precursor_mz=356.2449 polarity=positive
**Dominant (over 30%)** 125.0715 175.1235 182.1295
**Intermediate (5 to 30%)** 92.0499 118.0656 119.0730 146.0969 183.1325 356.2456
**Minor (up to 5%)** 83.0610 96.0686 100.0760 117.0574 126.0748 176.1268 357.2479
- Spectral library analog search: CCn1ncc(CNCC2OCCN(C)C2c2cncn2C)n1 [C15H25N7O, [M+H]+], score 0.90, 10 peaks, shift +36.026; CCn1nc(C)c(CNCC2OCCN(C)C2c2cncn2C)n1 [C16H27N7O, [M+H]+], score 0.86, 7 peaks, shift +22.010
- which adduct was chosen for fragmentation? [M+H]+
- Calculate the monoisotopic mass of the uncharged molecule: 355.2372
- Formulas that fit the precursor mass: C20H29N5O (+1.2 ppm), C17H30FN5O2 (-2.1 ppm), C20H37NS2 (+2.5 ppm), C16H35ClFN3O2 (-7.2 ppm), C17H33N5OS (-8.3 ppm); 19 CHNOPSFCl formulas within 10 ppm
- Molecular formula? C20H29N5O
- Parent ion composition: C20H30N5O+
- Main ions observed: 182.1295 C9H16N3O+, 175.1235 C11H15N2+, 146.0969 C10H12N+, 125.0715 C6H9N2O+, 119.0730 C8H9N+, 118.0656 C8H8N+, 92.0499 C6H6N+, 83.0610 C4H7N2+
- To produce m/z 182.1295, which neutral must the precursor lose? C11H14N2
- Assigned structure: CN1CCOC(CNC(c2cccnc2)C2CCC2)C1c1cncn1C
- Instrument: Bruker timsTOF Pro 2
- Which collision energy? stepped 20/40/60 eV
- Collision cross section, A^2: 180.3
